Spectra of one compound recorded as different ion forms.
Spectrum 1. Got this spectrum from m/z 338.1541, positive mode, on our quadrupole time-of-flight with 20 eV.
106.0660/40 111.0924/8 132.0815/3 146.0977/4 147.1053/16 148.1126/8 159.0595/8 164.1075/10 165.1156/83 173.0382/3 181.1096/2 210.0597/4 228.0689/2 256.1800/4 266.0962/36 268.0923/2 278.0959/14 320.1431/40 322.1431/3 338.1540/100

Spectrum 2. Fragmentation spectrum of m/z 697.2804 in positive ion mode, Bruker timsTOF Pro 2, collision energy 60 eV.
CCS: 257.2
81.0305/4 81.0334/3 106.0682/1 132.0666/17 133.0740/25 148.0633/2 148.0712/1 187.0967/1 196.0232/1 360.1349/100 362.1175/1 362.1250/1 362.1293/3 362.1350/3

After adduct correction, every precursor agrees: 337.1468 from 338.1541 as [M+H]+; 337.1456 from 697.2804 as [2M+Na]+.
Formula: C16H23N3O3S. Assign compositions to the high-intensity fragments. from the [M+H]+ precursor, 320.1431 C16H22N3O2S+, 266.0962 C12H16N3O2S+, 165.1156 C10H15NO+, 147.1053 C10H13N+, 106.0660 C7H8N+. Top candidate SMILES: CCC(O)CN(c1ccccc1)S(=O)(=O)c1c[nH]c(C(C)C)n1.
